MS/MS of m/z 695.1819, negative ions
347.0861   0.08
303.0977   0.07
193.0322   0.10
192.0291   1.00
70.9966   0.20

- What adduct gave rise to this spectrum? [2M-H]-
- Provide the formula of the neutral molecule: C17H17FN2O3S
- rdbe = 10
- Proposed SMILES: Cc1nc(-c2ccc(F)cc2)sc1C(=O)N1CCCC(C(=O)O)C1
- Which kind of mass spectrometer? Bruker timsTOF Pro 2
- Collision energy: 60 eV
- Collision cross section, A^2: 244.4
